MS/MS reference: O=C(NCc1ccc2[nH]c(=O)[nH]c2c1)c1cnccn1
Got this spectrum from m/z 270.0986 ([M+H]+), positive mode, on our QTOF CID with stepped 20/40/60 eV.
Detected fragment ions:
81.045 <38> [C4H5N2+] 92.050 <66> 119.061 <61> [C7H7N2+] 135.057 <32> [C7H7N2O+] 147.056 <1000> [C8H7N2O+] 162.068 <45> [C8H8N3O+] 190.061 <136> [C9H8N3O2+] 270.099 <44> [C13H12N5O2+]
CCS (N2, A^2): 172.4
